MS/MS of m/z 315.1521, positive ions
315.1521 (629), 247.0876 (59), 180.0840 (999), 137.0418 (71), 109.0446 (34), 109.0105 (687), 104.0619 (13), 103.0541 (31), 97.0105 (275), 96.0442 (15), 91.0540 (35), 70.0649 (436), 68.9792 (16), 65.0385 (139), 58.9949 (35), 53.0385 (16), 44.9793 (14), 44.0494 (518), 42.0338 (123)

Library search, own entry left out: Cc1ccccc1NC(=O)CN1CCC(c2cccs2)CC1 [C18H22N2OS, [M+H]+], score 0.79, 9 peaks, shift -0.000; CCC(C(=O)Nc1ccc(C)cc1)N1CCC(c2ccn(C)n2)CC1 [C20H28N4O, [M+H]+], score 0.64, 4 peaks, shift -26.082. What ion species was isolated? [M+H]+. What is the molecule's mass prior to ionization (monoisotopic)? 314.1453. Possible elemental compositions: C18H22N2OS (-1.5 ppm), C15H20F2N2O3 (+2.0 ppm), C19H23O2P (+4.0 ppm); 18 CHNOPSFCl formulas within 5 ppm. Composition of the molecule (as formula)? C18H22N2OS. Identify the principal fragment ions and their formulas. 180.0840 C10H14NS+, 109.0105 C6H5S+, 97.0105 C5H5S+, 70.0649 C4H8N+, 44.0494 C2H6N+. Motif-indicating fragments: 91.0540 = benzyl/tropylium. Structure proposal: O=C(CN1CCC(c2cccs2)CC1)NCc1ccccc1. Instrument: Orbitrap ID-X, MSn scans merged into one pseudo-MS2. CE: merged NCE 20/30/40/60.
